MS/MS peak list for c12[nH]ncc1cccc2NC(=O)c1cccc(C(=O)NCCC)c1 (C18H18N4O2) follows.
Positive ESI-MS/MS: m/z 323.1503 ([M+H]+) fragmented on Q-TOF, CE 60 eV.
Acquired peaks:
• peak_mz = 75.0229, i = 57
• peak_mz = 76.0301, i = 31
• peak_mz = 77.0383, i = 39
• peak_mz = 92.0497, i = 100
• peak_mz = 103.0182, i = 48
• peak_mz = 104.0257, i = 30
• peak_mz = 120.0448, i = 58
• peak_mz = 133.0288, i = 19
• peak_mz = 154.0652, i = 32
• peak_mz = 164.0502, i = 48
• peak_mz = 166.0661, i = 22
• peak_mz = 191.0609, i = 49
CCS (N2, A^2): 193.9
